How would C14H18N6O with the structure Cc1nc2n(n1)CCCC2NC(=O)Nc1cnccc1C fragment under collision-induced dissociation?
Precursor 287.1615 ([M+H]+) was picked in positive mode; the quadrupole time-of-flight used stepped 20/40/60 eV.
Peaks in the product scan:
strong (>30%): 135.0562 136.0878
medium (5-30%): 107.0613 109.0769 153.1143 287.1625
weak (<5%): 80.0507 179.0936
CCS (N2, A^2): 168.2
